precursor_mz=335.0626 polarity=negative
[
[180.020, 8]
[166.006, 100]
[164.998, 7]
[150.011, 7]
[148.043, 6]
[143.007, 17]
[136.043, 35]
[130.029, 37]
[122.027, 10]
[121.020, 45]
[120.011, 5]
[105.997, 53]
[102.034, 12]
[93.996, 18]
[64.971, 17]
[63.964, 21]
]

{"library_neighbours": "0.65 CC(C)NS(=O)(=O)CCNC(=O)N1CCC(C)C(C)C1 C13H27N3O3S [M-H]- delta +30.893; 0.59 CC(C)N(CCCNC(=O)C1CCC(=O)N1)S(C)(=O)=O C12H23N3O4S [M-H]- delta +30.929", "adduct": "[M-H]-", "neutral_mass": "336.0711", "formula": "C13H18ClFN2O3S", "smiles": "C(C)(C)NS(=O)(=O)CCNC(=O)Cc1c(F)cccc1Cl", "instrument": "Bruker timsTOF Pro 2", "collision_energy": "60 eV", "ccs": "173.7"}
